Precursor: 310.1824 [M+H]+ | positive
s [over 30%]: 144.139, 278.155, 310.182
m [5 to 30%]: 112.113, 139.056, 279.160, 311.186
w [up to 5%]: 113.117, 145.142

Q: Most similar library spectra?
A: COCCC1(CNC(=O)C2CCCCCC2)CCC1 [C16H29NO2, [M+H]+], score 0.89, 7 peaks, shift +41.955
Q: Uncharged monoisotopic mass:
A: 309.1740
Q: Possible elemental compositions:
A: C10H24FN7OS (+1.3 ppm), C17H24FNO3 (+3.6 ppm), C14H29Cl2N3 (+4.1 ppm), C15H21F2N5 (-4.5 ppm), C10H27N7S2 (-5.9 ppm); 18 CHNOPSFCl formulas within 10 ppm
Q: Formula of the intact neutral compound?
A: C17H24FNO3
Q: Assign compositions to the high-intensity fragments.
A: 278.155 C16H21FNO2+; 144.139 C8H18NO+; 112.113 C7H14N+
Q: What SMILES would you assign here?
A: COCC1CCCCN(C(=O)Cc2cc(F)ccc2OC)C1
Q: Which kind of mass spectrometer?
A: Bruker timsTOF Pro 2
Q: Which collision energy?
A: 20 eV
Q: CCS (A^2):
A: 168.2
